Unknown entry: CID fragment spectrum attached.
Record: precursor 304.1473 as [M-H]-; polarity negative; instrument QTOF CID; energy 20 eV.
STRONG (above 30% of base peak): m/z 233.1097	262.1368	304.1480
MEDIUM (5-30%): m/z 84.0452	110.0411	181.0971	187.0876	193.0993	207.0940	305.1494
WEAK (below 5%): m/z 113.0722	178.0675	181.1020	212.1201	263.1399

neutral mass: 305.1540
precursor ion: C16H19FN3O2-
fragments: 262.1368 C14H17FN3O-; 233.1097 C13H14FN2O-; 207.0940 C11H12FN2O-
neutral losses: C2H2O (ketene) to 262.1368
formula: C16H20FN3O2
groups: amide, aniline nitrogen, benzene ring, pyrrolidine, aryl fluoride
smiles: CC(=O)N1CC(NC(=O)C2CCN(c3ccccc3F)C2)C1
